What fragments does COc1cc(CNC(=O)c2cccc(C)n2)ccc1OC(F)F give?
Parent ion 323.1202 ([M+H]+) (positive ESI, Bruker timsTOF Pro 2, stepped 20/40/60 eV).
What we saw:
94.0419(11) [C6H6O+] 122.0370(18) 137.0605(100) 187.0576(75) [C9H9F2O2+]
